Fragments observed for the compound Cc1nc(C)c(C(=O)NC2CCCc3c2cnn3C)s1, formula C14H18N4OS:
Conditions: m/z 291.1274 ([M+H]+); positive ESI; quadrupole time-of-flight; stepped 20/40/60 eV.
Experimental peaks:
93.058: I = 0.03 <C6H7N+>
94.066: I = 0.07 <C6H8N+>
95.064: I = 0.03
108.081: I = 0.03 <C7H10N+>
112.022: I = 0.04 <C5H6NS+>
114.038: I = 0.04 <C5H8NS+>
119.061: I = 0.03 <C7H7N2+>
120.069: I = 0.03 <C7H8N2+>
135.093: I = 1.00 <C8H11N2+>
140.017: I = 0.05 <C6H6NOS+>
157.044: I = 0.17 <C6H9N2OS+>
291.128: I = 0.35 <C14H19N4OS+>
